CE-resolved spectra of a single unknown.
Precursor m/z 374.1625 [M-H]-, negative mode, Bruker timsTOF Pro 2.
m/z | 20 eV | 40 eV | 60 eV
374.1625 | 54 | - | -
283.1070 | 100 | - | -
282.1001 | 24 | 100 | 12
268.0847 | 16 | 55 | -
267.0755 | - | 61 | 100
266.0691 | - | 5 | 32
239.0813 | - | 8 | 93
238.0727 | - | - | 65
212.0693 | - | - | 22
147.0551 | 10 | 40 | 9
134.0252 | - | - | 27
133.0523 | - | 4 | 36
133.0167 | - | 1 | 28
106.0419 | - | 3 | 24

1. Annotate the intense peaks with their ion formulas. 283.1070 C14H13N5O2-; 282.1001 C14H12N5O2-; 268.0847 C13H10N5O2-; 133.0523 C6H5N4-
2. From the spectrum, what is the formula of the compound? C21H21N5O2
3. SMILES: COc1cc(CNc2cc(C)nc3ncnn23)ccc1OCc1ccccc1
